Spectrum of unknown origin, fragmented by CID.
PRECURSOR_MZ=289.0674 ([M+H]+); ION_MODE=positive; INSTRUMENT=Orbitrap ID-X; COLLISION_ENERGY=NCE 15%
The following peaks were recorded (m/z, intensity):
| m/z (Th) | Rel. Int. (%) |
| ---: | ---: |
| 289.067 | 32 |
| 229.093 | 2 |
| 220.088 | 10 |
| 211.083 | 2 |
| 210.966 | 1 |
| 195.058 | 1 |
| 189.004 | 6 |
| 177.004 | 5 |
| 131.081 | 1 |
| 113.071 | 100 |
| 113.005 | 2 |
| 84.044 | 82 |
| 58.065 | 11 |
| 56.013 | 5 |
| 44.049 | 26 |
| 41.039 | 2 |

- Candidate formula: C11H16N2O3S2
- Title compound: N-{[5-(ethanesulfonyl)thiophen-2-yl]methyl}azetidine-1-carboxamide
- Write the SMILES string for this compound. CCS(=O)(=O)c1ccc(CNC(=O)N2CCC2)s1
